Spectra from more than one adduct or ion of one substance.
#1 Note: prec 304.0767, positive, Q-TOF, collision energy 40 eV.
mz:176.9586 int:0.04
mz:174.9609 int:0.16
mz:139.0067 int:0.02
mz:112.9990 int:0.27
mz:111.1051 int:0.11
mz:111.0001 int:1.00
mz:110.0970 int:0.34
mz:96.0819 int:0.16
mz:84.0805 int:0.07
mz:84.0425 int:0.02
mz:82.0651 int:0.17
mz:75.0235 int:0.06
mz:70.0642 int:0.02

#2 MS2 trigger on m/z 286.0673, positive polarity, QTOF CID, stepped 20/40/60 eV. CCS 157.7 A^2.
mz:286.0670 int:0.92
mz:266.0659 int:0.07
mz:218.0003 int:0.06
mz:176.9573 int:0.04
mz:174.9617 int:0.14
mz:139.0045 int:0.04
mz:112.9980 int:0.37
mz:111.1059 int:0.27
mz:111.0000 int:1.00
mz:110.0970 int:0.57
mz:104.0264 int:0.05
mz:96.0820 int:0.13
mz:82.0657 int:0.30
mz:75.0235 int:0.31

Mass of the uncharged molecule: 303.0694 from 304.0767 as [M+H]+; 303.0706 from 286.0673 as [M+H-H2O]+.
Formula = C13H18ClNO3S
Fragments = from the [M+H-H2O]+ precursor, 111.1059 C7H13N+; 111.0000 C6H4Cl+; 110.0970 C7H12N+; 82.0657 C5H8N+; 75.0235 C6H3+
Smiles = CC(O)C1CCCCN1S(=O)(=O)c1cccc(Cl)c1
Name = 1-[1-(3-chlorobenzenesulfonyl)piperidin-2-yl]ethan-1-ol
